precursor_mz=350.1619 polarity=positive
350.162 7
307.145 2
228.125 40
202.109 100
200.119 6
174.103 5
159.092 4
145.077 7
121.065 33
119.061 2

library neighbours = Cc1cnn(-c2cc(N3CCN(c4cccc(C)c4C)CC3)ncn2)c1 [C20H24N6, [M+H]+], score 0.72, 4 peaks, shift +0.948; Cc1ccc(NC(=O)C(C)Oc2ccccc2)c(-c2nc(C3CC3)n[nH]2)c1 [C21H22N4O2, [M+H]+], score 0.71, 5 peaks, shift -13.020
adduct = [M+H]+
candidate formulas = C8H22ClF2N9O2 (-2.0 ppm), C19H19N5O2 (+2.1 ppm), C11H24ClN9S (-5.1 ppm); 55 CHNOPSFCl formulas within 10 ppm
formula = C19H19N5O2
smiles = CC(Oc1ccccc1)C(=O)Nc1ccccc1-c1nnnn1C1CC1
name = N-[2-(1-cyclopropyl-1H-1,2,3,4-tetrazol-5-yl)phenyl]-2-phenoxypropanamide
instrument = Bruker timsTOF Pro 2
collision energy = 20 eV
ccs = 178.8
